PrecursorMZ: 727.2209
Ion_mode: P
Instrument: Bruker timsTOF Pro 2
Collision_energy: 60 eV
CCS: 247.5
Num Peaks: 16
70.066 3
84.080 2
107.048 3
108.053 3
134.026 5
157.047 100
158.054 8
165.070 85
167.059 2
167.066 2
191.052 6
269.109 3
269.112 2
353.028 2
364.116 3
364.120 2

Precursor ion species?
[2M+H]+
State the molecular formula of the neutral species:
C14H19F2N3O4S
Any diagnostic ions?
107.048 = hydroxybenzyl, 70.066 = pyrrolinium (proline/pyrrolidine immonium)
Write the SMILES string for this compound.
CNS(=O)(=O)C1CCN(C(=O)NCc2ccc(OC(F)F)cc2)C1
Q: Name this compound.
N-{[4-(difluoromethoxy)phenyl]methyl}-3-(methylsulfamoyl)pyrrolidine-1-carboxamide
